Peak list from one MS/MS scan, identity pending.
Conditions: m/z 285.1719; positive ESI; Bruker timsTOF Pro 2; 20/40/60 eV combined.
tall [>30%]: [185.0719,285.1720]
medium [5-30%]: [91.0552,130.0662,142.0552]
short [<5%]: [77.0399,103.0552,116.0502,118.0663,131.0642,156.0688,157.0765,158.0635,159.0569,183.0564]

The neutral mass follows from [M+H]+ as 285.1719 - 1.0073 = 284.1646 Da.
Of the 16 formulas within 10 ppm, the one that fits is C16H20N4O (+3.2 ppm, RDBE 9).
Can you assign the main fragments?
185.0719 C11H9N2O+, loss of C5H12N2
157.0765 C10H9N2+, loss of C6H12N2O
142.0552 C9H6N2+, loss of C7H15N2O
91.0552 C7H7+, loss of C9H14N4O
Proposed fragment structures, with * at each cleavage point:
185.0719 *C(=O)c1cnn(-c2ccccc2C)c1
157.0765 *c1cnn(-c2ccccc2C)c1
142.0552 *c1cnn(-c2ccccc2*)c1
91.0552 *c1ccccc1C
Structure: Cc1ccccc1-n1cc(C(=O)N(C)C2CCNC2)cn1 (C16H20N4O).
Some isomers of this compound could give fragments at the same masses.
